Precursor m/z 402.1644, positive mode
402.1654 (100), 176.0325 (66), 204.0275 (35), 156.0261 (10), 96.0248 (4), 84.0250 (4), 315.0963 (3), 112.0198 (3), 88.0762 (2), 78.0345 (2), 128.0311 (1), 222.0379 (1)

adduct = [M+H]+
formula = C18H22F3N3O4
smiles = CC1CN(C(=O)c2ncccc2OCC(F)(F)F)CC1C(=O)N1CCOCC1
name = 4-[(3S,4S)-4-methyl-1-[3-(2,2,2-trifluoroethoxy)pyridine-2-carbonyl]pyrrolidine-3-carbonyl]morpholine
instrument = Bruker timsTOF Pro 2
collision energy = stepped 20/40/60 eV
ccs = 188.4
